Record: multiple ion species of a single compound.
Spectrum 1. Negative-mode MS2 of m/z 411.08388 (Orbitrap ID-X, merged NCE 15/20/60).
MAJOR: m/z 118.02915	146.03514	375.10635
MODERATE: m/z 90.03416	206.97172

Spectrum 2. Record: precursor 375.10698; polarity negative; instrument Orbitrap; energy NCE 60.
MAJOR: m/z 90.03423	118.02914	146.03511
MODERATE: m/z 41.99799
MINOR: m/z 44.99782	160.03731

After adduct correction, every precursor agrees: 376.1145 from 411.08388 as [M+Cl]-, 376.1143 from 375.10698 as [M-H]-.
What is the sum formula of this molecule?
C18H15F3N4O2
Major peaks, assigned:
from the [M+Cl]- precursor, 375.10635 C18H14F3N4O2-; 118.02915 C7H4NO-
Proposed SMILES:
O=C(CCCn1nnc2ccccc2c1=O)Nc1ccc(C(F)(F)F)cc1
